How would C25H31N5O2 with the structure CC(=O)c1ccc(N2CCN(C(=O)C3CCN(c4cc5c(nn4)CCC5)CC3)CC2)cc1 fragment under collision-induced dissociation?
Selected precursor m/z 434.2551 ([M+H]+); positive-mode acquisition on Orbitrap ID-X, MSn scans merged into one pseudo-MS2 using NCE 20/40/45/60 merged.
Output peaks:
# 30-100%
148.0868; 202.1339; 230.1290; 434.2543
# 5-30%
65.0385; 92.0494; 120.0681; 174.1026
# 0-5%
82.0650; 92.0368; 119.0603; 136.0869; 200.1182; 201.1260; 202.0978; 212.1184
